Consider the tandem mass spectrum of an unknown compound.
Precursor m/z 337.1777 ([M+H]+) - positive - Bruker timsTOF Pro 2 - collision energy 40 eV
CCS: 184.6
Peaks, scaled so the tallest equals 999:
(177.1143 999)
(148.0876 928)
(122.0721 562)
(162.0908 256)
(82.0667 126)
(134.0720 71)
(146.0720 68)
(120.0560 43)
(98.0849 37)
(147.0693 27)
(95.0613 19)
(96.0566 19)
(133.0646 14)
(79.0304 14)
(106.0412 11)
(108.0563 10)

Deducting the [M+H]+ adduct from the precursor gives 337.1777 - 1.0073 = 336.1704 Da.
10 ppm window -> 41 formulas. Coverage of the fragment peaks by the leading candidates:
C18H20N6O +1.7 ppm, 100%
C15H21FN6O2 -1.7 ppm, 100%
C16H25N4O2P -3.2 ppm, 100%
C17H24N2O5 +5.7 ppm, 100%
Equal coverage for C18H20N6O and C17H24N2O5 in the MS/MS; the formula we report is C18H20N6O (+1.7 ppm, RDBE 12).
Explaining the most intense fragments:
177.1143 C9H13N4+, loss of C9H8N2O
148.0876 C8H10N3+, loss of C10H11N3O
134.0720 C7H8N3+, loss of C11H13N3O
122.0721 C6H8N3+, loss of C12H13N3O
82.0667 C5H8N+, loss of C13H13N5O
Substructures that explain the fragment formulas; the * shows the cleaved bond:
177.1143 *CN1CCN(c2cnccn2)CC1
148.0876 *CCN(CC*)c1cnccn1
Annotation: c1ccc(-c2noc(CCN3CCN(c4cnccn4)CC3)n2)cc1, C18H20N6O
